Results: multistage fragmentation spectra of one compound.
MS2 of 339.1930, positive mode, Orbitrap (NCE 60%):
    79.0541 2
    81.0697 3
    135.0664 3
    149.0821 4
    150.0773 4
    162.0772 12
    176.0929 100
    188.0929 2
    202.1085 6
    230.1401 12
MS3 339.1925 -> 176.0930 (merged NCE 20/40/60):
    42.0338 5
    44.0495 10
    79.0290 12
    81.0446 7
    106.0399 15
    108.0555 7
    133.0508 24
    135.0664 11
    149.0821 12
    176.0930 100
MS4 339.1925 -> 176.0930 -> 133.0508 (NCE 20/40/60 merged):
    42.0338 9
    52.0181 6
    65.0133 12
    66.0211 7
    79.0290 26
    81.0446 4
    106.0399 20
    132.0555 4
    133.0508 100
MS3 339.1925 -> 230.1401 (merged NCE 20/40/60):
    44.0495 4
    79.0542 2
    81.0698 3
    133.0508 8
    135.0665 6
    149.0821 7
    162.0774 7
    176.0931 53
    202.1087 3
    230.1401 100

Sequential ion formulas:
C18H23N6O+ -(C10H13NO)-> C8H10N5+ -(C2H5N)-> C6H5N4+
C18H23N6O+ -(C6H7NO)-> C12H16N5+
Adduct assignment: [M+H]+
Identify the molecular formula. C18H22N6O
What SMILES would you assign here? Cc1cccc(OCC2CCCN(c3ncnc4c3ncn4C)C2)n1
